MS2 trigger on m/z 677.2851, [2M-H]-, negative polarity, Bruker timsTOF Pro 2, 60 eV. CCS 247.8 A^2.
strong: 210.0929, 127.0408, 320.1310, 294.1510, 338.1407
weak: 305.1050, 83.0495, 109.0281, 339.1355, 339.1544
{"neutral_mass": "339.1471", "precursor_ion": "C40H41N2O8-", "fragments": "320.1310 C20H18NO3-, 210.0929 C14H12NO-, 127.0408 C6H7O3-", "formula": "C20H21NO4", "rdbe": "11", "groups": "carboxylic acid, amide, benzene ring", "smiles": "C(=O)(O)C(C)(C)CC(=O)Nc1cccc(-c2ccc3c(c2)CCO3)c1"}
